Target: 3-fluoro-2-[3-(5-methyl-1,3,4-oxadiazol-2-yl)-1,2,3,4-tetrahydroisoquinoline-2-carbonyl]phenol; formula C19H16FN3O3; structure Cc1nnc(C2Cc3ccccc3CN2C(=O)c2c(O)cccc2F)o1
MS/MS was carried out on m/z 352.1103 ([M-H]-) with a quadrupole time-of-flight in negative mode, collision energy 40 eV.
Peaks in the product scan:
major: 111.0257 [C6H4FO-],155.0613,159.0197,248.0716 | moderate: 83.0254 [C3H3N2O-],110.0180,153.0444,154.0303 [C10H4NO-],220.0772,247.0652,273.0687,275.0836,290.0943 | minor: 91.0189 [C6H3O-],153.0490,250.0890
